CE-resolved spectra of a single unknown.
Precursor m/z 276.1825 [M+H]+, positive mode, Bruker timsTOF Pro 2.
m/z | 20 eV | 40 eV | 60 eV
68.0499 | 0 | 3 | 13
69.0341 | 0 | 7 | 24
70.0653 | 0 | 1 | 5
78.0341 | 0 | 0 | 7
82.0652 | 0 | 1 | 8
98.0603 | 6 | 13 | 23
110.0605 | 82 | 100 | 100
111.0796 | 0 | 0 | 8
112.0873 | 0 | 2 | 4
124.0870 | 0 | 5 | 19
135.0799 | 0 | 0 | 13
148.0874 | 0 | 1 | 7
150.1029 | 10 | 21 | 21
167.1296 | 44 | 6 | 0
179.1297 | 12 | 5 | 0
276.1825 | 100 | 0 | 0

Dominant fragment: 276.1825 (C14H22N5O+) at low energy, 110.0605 (C6H8NO+) at high energy.
Assign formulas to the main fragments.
179.1297 C9H15N4+, 167.1296 C8H15N4+, 150.1029 C8H12N3+, 124.0870 C6H10N3+, 110.0605 C6H8NO+, 98.0603 C5H8NO+, 68.0499 C4H6N+
Write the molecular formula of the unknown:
C14H21N5O
Resolved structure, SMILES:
CCc1nc2n(n1)CC(NCc1nc(C)c(C)o1)CC2
